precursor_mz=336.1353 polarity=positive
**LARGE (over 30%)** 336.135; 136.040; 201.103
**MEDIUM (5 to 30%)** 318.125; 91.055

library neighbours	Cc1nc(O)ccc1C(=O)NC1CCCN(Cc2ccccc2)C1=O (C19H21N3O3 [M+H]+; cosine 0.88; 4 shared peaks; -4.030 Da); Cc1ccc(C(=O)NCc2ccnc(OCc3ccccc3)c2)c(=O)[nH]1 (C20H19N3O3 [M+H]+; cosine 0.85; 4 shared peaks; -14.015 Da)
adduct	[M+H]+
formula	C19H17N3O3
fragments	318.125 C19H16N3O2+, 201.103 C12H13N2O+, 136.040 C7H6NO2+
smiles	Cc1ccc(C(=O)Nc2cccn(Cc3ccccc3)c2=O)c(=O)[nH]1
instrument	Bruker timsTOF Pro 2
collision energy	20 eV
ccs	180.1
